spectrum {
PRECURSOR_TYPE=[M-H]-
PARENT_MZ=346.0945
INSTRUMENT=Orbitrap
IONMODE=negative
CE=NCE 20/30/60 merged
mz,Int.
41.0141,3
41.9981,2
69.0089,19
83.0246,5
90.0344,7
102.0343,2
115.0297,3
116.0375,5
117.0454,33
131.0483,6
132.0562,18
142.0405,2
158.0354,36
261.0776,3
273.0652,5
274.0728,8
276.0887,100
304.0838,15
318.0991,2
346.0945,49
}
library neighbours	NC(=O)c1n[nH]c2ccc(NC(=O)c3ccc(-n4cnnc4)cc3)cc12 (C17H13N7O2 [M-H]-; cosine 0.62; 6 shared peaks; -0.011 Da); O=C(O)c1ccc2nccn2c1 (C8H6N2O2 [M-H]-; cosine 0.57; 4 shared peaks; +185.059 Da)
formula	C18H13N5O3
smiles	Cc1nc(-c2cccc(NC(=O)c3ccc(-c4ncon4)cc3)c2)no1
